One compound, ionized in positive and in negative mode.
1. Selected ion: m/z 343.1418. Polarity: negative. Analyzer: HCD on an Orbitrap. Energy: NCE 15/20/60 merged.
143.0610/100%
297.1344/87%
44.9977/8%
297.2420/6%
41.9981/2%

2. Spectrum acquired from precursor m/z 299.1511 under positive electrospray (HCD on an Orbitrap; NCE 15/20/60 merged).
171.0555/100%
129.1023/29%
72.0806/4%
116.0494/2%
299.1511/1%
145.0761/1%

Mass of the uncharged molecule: 298.1436 from 343.1418 as [M+HCOO]-, 298.1438 from 299.1511 as [M+H]+.
1. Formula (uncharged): C16H18N4O2
2. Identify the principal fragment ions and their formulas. from the [M+H]+ precursor, 171.0555 C10H7N2O+, 129.1023 C6H13N2O+, 72.0806 C4H10N+
3. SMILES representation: n1ccc2cc(NC(=O)NCC(=O)N3CCCC3)ccc2c1
